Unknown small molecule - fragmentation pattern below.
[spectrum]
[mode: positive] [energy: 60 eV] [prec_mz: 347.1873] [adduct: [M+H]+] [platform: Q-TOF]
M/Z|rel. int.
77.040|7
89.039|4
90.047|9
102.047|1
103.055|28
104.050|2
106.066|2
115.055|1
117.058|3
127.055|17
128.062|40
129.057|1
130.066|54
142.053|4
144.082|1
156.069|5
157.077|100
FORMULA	C21H22N4O
SMILES	CC1CC(C(N)=O)c2ccccc2N1Cc1ccc(-n2cccn2)cc1
